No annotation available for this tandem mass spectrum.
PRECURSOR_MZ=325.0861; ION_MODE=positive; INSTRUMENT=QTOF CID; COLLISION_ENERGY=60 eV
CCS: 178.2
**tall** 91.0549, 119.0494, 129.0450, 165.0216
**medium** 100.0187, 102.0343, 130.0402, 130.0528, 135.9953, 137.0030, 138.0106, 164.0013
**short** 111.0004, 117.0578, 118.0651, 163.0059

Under [M+H]+, neutral M equals 325.0861 - 1.0073 = 324.0788 Da.
Of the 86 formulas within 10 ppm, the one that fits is C17H13ClN4O (+3.2 ppm, RDBE 13).
Fragment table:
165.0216 C8H6ClN2+, loss of C9H8N2O
130.0528 C8H6N2+, loss of C9H8ClN2O
129.0450 C8H5N2+, loss of C9H9ClN2O
102.0343 C7H4N+, loss of C10H10ClN3O
91.0549 C7H7+, loss of C10H7ClN4O
Answer: C17H13ClN4O, Cc1ccccc1-c1nnc(CNc2ccc(Cl)c(C#N)c2)o1
